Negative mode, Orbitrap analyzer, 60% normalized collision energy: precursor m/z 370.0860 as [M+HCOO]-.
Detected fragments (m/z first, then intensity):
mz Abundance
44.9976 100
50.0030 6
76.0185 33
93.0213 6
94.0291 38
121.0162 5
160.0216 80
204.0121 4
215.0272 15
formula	C17H15N3O2S
smiles	COc1ccc(C(=O)NCc2ccnc(-c3cccs3)c2)cn1
